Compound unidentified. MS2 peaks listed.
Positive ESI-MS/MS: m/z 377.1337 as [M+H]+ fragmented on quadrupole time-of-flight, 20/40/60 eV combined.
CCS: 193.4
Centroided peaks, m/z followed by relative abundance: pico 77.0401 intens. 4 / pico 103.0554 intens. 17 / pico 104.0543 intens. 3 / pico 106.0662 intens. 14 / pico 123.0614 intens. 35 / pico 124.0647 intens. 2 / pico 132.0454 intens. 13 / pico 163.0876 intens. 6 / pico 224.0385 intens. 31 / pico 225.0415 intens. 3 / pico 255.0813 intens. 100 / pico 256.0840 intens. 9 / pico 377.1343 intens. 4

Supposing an [M+H]+ ion, M works out to 377.1337 - 1.0073 = 376.1264 Da.
Elemental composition C19H21FN2O3S (+1.9 ppm, RDBE 10), picked from 129 formulas within 10 ppm.
Fragments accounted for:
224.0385 C10H10NO3S+, loss of C9H12FN
123.0614 C8H8F+, loss of C11H14N2O3S
Match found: C19H21FN2O3S / CC(c1ccc(F)cc1)N(C)C(=O)c1ccc(N2CCCS2(=O)=O)cc1
